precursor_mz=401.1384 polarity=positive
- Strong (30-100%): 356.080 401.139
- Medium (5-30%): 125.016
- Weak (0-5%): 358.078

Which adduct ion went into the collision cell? [M+H]+
Anyone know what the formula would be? C20H21ClN4O3
MS2 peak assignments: 356.080 C18H15ClN3O3+; 125.016 C7H6Cl+
Deduced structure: CN(C)CCN(Cc1ccc(Cl)cc1)C(=O)c1ccc2[nH]c(=O)c(=O)[nH]c2c1
Name: N-[(4-chlorophenyl)methyl]-N-[2-(dimethylamino)ethyl]-2,3-dioxo-1,2,3,4-tetrahydroquinoxaline-6-carboxamide
MS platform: Bruker timsTOF Pro 2
CE: 20 eV
CCS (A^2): 203.3
